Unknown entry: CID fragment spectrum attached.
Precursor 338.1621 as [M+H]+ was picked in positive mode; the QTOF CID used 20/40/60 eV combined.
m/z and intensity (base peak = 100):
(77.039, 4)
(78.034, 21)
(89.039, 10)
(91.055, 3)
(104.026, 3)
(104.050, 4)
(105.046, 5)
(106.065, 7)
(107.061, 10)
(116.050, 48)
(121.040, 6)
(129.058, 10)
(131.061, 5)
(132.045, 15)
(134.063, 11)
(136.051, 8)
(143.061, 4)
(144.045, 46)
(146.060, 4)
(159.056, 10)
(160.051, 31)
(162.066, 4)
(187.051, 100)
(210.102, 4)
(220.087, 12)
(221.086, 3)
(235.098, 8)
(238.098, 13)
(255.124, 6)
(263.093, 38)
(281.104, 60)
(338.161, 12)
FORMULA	C18H19N5O2
SMILES	O=C(NC1CC1)c1ccccc1NCCn1nc2ccccn2c1=O
